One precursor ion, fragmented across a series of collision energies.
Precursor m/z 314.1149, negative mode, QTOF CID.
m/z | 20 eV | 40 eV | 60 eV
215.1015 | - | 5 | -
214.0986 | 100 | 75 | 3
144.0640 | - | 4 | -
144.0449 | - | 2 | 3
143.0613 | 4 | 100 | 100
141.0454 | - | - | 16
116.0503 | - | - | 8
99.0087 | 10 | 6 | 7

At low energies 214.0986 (C12H12N3O-) dominates the spectrum; 143.0613 (C9H7N2-) does so at high energies.
adduct: [M-H]-
fragments: 214.0986 C12H12N3O-; 143.0613 C9H7N2-; 141.0454 C9H5N2-; 99.0087 C4H3O3-
formula: C16H17N3O4
smiles: CCNC(=O)c1cc(NC(=O)CCC(=O)O)nc2ccccc12
